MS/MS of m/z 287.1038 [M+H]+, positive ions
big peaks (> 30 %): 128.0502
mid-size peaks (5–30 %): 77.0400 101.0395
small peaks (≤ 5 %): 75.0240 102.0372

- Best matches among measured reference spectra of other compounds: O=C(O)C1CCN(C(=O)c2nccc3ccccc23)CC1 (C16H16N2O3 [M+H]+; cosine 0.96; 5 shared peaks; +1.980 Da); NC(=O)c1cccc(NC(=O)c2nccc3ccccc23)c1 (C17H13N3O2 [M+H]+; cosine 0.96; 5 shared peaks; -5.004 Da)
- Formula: C15H14N2O4
- Key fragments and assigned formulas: 128.0502 C9H6N+, 77.0400 C6H5+
- Structure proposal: O=C(O)C1COCCN1C(=O)c1nccc2ccccc12
- MS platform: Bruker timsTOF Pro 2
- Collision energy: 60 eV
- Collision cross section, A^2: 160.7
